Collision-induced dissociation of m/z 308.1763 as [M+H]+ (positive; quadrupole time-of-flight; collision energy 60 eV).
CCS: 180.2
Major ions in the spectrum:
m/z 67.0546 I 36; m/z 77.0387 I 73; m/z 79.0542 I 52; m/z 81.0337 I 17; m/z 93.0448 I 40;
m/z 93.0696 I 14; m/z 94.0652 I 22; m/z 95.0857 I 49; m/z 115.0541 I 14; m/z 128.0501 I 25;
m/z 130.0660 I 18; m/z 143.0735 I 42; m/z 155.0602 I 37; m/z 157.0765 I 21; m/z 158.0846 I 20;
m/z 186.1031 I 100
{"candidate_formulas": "C19H21N3O (+1.8 ppm), C17H26NO2P (-3.6 ppm), C18H26ClNO (-4.1 ppm), C13H26ClN3O3 (+9.0 ppm), C12H26N3O4P (+9.5 ppm); 17 CHNOPSFCl formulas within 10 ppm", "formula": "C19H21N3O", "diagnostic_ions": "77.0387 = phenyl", "rdbe": "11", "smiles": "CN(C(=O)C1C2CCCCC21)c1ccc(-c2ccccc2)nn1", "name": "N-methyl-N-(6-phenylpyridazin-3-yl)bicyclo[4.1.0]heptane-7-carboxamide"}
